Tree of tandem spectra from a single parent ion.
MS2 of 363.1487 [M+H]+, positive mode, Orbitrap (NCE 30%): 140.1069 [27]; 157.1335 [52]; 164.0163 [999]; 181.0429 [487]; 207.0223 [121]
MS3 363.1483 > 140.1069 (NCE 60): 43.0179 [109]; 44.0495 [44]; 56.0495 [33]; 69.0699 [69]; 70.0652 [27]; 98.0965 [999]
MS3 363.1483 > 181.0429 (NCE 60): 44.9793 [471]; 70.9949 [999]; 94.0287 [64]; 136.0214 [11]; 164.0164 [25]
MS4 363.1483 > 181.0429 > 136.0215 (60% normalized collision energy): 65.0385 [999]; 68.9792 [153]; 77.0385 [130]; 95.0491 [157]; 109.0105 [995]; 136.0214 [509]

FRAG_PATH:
C17H23N4O3S+ -(C9H9N3O2S)-> C8H14NO+
C17H23N4O3S+ -(C9H14N2O2)-> C8H9N2OS+ -(CH3NO)-> C7H6NS+
Which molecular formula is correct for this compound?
C17H22N4O3S
SMILES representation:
CC(=O)N1CCC(CNC(=O)NCc2csc(-c3ccco3)n2)CC1
